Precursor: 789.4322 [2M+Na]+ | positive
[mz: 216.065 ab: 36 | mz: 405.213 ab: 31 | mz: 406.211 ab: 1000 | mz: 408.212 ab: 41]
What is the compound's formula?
C22H29N3O3
Can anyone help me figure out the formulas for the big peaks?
406.211 C22H29N3NaO3+; 216.065 C12H10NO3+
Structure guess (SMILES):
COc1ccc(CNC(=O)N2CCN(c3cccc(C)c3C)CC2)cc1OC
Assigned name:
N-[(3,4-dimethoxyphenyl)methyl]-4-(2,3-dimethylphenyl)piperazine-1-carboxamide
Which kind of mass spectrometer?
Bruker timsTOF Pro 2
Energy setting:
60 eV
CCS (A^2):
286.3
